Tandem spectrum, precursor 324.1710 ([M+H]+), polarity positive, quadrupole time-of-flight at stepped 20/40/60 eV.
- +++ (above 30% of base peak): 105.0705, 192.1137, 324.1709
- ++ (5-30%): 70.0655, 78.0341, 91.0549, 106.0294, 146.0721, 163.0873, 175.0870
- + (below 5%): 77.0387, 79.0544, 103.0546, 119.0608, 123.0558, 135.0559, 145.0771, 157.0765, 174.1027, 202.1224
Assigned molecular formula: C19H21N3O2. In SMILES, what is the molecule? O=C(NC1CCN(C(=O)CCc2ccccc2)C1)c1ccccn1.
